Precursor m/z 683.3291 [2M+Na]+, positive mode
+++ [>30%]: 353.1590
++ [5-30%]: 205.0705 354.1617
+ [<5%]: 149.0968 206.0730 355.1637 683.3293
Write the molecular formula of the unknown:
C17H22N4O3
Parent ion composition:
C34H44N8NaO6+
Determine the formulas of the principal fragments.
353.1590 C17H22N4NaO3+
Structural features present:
amide, methoxy, benzene ring, pyrazole
Annotation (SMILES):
COc1ccccc1C(C)(C)NC(=O)C(=O)Nc1cc(C)n(C)n1
Instrument:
Bruker timsTOF Pro 2
Collision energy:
stepped 20/40/60 eV
CCS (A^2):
263.1
